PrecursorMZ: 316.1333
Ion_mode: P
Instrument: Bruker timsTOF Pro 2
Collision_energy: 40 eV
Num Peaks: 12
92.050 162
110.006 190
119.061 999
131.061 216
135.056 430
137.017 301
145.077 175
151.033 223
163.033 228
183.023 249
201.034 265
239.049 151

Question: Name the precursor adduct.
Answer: [M+H]+
Question: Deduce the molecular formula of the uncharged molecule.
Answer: C13H21N3O4S
Question: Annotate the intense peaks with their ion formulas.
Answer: 137.017 C6H5N2S+, 135.056 C7H7N2O+, 119.061 C7H7N2+
Question: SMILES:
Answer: C(C)(C)OCC1CN(c2ncccc2S(N)(=O)=O)CCO1
